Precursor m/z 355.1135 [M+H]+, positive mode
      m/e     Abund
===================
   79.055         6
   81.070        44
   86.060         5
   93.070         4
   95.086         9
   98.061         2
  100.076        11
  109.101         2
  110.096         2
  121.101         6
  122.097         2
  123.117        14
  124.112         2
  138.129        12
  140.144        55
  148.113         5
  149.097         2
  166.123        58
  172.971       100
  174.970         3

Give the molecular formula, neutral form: C15H23BrN4O. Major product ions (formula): 172.971 C5H6BrN2+; 166.123 C10H16NO+; 140.144 C9H18N+; 123.117 C9H15+; 81.070 C6H9+. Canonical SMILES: c1(CNC(=O)N2CCC(C3CCCC3)C2)nn(C)cc1Br. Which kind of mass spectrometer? Bruker timsTOF Pro 2. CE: 40 eV. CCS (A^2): 181.2.
